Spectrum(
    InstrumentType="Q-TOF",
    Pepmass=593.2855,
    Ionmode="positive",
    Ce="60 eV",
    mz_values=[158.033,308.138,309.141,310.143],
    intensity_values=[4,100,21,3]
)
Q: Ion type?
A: [2M+Na]+
Q: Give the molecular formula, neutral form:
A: C16H19N3O2
Q: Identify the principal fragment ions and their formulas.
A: 308.138 C16H19N3NaO2+; 158.033 C6H5N3NaO+
Q: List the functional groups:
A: pyridine
Q: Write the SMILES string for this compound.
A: O=c1[nH]cccc1-c1noc(C2CC2C2CCCCC2)n1
